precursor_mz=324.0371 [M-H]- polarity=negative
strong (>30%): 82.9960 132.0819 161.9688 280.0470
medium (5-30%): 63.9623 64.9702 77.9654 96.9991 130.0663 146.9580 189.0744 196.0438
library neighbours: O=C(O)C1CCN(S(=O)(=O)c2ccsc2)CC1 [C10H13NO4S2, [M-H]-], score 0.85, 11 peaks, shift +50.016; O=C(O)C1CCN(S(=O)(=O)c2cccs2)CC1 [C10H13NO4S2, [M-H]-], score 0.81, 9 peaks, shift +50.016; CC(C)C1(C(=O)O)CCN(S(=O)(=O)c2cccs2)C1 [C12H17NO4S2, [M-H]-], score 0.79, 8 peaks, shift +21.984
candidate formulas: C7H17Cl2N3O7 (+0.1 ppm), C14H15NO4S2 (+0.4 ppm), C10H12FNO10 (-0.5 ppm), C9H7F4N5O4 (+3.0 ppm), C8H16N5O3PS2 (+3.6 ppm); 44 CHNOPSFCl formulas within 5 ppm
formula: C14H15NO4S2
fragments: 280.0470 C13H14NO2S2-; 161.9688 C4H4NO2S2-; 132.0819 C9H10N-
rdbe: 8
groups: carboxylic acid, sulfonamide, benzene ring, thiophene
smiles: S(=O)(=O)(NCCc1ccc(CC(=O)O)cc1)c1ccsc1
instrument: Orbitrap ID-X, MSn scans merged into one pseudo-MS2
collision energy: stepped or merged NCE 15/20/40/60
